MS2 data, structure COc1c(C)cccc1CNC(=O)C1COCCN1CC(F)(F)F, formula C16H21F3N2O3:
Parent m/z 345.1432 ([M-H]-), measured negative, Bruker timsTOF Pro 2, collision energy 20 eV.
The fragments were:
**TALL [>30%]** 285.1248 [C16H17N2O3-]
**MEDIUM [5-30%]** 305.1269, 258.1128 [C15H16NO3-], 255.1223, 241.1345 [C15H17N2O-], 241.1234, 226.1116 [C14H14N2O-], 223.0899, 183.0965, 183.0915 [C12H11N2-], 181.0723 [C7H10F3NO-], 157.0531 [C10H7NO-]
**SHORT [<5%]** 345.1401 [C16H20F3N2O3-], 241.0895, 207.0912
CCS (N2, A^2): 177.7
